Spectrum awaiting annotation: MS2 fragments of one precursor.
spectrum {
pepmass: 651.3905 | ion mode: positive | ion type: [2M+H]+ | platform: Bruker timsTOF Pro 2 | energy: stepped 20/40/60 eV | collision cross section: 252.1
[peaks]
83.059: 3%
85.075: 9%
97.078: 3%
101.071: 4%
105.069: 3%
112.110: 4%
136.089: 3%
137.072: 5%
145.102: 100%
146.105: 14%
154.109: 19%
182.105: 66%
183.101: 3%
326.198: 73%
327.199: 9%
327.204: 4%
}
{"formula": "C18H23N5O", "smiles": "Cc1ccc2c(c1)C(n1cc(CN3CCNC(=O)C3)nn1)CCC2"}
